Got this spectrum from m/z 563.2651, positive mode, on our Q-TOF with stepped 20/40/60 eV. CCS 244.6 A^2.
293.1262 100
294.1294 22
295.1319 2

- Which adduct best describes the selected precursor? [2M+Na]+
- what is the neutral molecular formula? C16H18N2O2
- Give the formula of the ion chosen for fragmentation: C32H36N4NaO4+
- Assign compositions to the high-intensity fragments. 293.1262 C16H18N2NaO2+
